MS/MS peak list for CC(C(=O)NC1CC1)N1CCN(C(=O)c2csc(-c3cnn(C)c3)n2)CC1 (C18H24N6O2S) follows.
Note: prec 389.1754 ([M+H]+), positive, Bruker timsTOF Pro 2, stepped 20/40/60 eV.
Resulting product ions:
**Abundant [>30%]** 192.024 [C8H6N3OS+] 235.066 [C10H11N4OS+] 304.124 [C14H18N5OS+] 389.176 [C18H25N6O2S+]
**Less abundant [5-30%]** 113.108 [C6H13N2+] 120.056 164.029 [C7H6N3S+] 191.039 [C8H7N4S+] 261.081 [C12H13N4OS+]
**Low abundance [<5%]** 210.034
